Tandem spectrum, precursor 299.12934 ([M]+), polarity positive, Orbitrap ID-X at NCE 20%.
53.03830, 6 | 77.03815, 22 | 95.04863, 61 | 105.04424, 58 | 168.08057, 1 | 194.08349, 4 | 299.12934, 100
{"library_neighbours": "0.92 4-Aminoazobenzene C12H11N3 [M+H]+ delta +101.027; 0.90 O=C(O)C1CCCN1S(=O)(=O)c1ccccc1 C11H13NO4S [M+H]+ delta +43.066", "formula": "C19H15N4+", "precursor_ion": "C19H15N4+", "fragments": "77.03815 C6H5+", "diagnostic_ions": "77.03815 = phenyl", "class": "Organoheterocyclic compounds > Azoles > Tetrazoles", "smiles": "c1ccc(-c2nn(-c3ccccc3)[n+](-c3ccccc3)n2)cc1", "name": "Triphenyltetrazolium"}
